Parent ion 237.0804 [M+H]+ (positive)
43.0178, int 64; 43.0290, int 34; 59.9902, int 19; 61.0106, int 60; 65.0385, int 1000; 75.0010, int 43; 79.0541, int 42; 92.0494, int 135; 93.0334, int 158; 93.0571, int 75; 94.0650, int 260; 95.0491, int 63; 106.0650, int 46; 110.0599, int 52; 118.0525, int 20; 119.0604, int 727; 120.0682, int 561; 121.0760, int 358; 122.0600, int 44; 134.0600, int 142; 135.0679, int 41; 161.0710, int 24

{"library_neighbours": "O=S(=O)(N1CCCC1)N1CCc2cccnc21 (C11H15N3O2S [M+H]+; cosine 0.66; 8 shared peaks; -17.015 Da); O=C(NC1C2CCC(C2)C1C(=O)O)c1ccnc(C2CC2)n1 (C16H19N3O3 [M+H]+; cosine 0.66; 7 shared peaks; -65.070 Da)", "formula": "C10H12N4OS", "precursor_ion": "C10H13N4OS+", "fragments": "121.0760 C7H9N2+; 120.0682 C7H8N2+; 119.0604 C7H7N2+", "class": "Benzenoids > Benzene and substituted derivatives > Anilides", "smiles": "CC(=O)Nc1ccc(C=NNC(N)=S)cc1", "name": "Thiacetazone", "instrument": "Orbitrap ID-X", "collision_energy": "60% (normalized)"}
